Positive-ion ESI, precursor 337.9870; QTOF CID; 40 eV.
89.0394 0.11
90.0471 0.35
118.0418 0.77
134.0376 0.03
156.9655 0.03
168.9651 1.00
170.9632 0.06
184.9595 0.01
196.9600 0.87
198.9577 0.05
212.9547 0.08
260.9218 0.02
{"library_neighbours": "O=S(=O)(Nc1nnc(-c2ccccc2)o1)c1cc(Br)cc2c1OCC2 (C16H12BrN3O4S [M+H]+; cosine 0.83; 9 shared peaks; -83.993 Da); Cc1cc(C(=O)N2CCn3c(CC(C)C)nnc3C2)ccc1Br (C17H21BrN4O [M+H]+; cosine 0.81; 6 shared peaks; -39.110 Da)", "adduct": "[M+H]+", "formula": "C11H13BrFNO3S", "fragments": "196.9600 C8H6BrO+; 168.9651 C7H6Br+; 118.0418 C8H6O+", "smiles": "O=S(=O)(NCCCF)c1cc(Br)cc2c1OCC2"}
